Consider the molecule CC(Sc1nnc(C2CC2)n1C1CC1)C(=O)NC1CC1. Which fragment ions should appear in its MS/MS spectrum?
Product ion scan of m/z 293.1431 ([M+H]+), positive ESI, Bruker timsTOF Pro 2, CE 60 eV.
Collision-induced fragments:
68.050:8 69.033:8 80.050:10 81.045:12 82.066:7 83.061:18 84.081:100 84.985:8 99.002:7 108.056:10 108.068:6 110.072:10 121.077:6 125.018:10 140.028:21 141.037:30 142.044:24 166.045:25 168.059:9 182.077:6
Ion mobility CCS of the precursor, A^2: 170.0
